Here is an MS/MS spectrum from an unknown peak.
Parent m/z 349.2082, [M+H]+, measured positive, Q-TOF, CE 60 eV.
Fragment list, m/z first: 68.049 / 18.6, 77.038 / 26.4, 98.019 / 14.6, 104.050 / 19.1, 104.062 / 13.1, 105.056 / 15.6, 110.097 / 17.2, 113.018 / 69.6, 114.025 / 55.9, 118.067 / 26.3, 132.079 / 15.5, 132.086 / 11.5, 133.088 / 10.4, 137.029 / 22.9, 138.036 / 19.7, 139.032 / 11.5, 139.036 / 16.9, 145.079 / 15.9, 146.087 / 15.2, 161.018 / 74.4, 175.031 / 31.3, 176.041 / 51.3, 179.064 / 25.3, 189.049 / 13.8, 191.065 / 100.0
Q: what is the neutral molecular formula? C18H28N4OS. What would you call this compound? N-({3-cyclopropyl-6-methylimidazo[2,1-b][1,3]thiazol-5-yl}methyl)-1-(2-methoxyethyl)piperidin-4-amine. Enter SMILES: COCCN1CCC(NCc2c(C)nc3scc(C4CC4)n23)CC1.
